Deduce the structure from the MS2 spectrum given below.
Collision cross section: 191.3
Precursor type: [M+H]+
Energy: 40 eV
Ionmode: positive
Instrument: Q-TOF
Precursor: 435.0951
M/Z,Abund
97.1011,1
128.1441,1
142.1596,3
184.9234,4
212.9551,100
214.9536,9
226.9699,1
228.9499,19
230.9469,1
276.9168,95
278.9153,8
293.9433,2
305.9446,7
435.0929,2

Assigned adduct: [M+H]+. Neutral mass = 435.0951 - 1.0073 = 434.0878 Da.
Allowing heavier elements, C17H27BrN2O4S fits at +0.8 ppm (RDBE 5).
What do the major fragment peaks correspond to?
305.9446 C9H9BrNO4S+, loss of C8H19N
276.9168 C8H6BrO4S+, loss of C9H22N2
212.9551 C8H6BrO2+, loss of C9H22N2O2S
184.9234 C6H2BrO2+, loss of C11H26N2O2S
142.1596 C9H20N+, loss of C8H8BrNO4S
Substructure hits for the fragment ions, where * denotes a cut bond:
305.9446 *CNS(=O)(=O)c1cc2c(cc1Br)OCCO2
276.9168 *S(=O)(=O)c1cc2c(cc1Br)OCCO2
212.9551 *c1cc2c(cc1Br)OCCO2
142.1596 *CC(C(CC)CC)N(C)C
The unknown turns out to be 7-bromo-N-[2-(dimethylamino)-3-ethylpentyl]-2,3-dihydro-1,4-benzodioxine-6-sulfonamide; its formula is C17H27BrN2O4S and its SMILES is CCC(CC)C(CNS(=O)(=O)c1cc2c(cc1Br)OCCO2)N(C)C.
